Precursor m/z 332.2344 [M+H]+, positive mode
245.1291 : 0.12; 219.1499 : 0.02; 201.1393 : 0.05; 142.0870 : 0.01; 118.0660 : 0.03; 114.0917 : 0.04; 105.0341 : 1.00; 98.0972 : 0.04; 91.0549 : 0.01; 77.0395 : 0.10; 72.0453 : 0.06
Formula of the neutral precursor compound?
C19H29N3O2
Degree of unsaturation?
7
Structure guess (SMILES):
CCN(C(=O)N1CCCC(CNC(=O)c2ccccc2)C1)C(C)C
MS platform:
Bruker timsTOF Pro 2
Collision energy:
40 eV
CCS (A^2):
182.5
